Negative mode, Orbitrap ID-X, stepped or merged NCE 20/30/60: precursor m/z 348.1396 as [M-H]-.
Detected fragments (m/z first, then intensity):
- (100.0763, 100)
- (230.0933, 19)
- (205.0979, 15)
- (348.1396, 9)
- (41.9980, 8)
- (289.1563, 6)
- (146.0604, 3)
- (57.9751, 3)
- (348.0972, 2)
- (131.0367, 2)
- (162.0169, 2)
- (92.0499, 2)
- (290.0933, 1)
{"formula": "C17H23N3O3S", "smiles": "N(C(=S)NC(=O)C(C)(C)C)c1ccc(C(=O)N2CCOCC2)cc1", "name": "2,2-dimethyl-N-{[4-(morpholin-4-ylcarbonyl)phenyl]carbamothioyl}propanamide"}
